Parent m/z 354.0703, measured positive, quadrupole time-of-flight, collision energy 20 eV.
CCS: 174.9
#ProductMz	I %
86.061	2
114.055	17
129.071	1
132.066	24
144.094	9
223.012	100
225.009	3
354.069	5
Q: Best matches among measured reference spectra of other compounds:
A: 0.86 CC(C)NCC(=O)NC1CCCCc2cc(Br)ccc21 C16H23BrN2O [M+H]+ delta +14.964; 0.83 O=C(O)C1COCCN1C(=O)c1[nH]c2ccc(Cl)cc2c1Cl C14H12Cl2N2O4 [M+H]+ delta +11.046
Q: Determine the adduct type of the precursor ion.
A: [M+H]+
Q: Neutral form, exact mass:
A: 353.0627
Q: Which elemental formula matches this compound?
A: C16H20BrNO3
Q: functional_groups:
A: carboxylic acid; amide; benzene ring; aryl bromide
Q: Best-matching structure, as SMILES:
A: CC(C)(C(=O)O)C(=O)NC1CCCCc2cc(Br)ccc21
